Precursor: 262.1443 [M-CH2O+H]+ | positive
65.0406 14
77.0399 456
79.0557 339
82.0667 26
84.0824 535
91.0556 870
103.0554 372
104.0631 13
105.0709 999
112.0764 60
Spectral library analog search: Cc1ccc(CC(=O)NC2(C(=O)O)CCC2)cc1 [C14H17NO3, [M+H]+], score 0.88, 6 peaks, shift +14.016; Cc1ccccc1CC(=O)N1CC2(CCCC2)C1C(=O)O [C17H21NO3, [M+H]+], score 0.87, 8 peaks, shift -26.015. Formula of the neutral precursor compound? C16H21NO4. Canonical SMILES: CC(C)Oc1ccccc1CC(=O)N1CCC(C(=O)O)C1. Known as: 1-{2-[2-(propan-2-yloxy)phenyl]acetyl}pyrrolidine-3-carboxylic acid. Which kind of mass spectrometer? Bruker timsTOF Pro 2. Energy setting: 60 eV. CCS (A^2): 156.5.
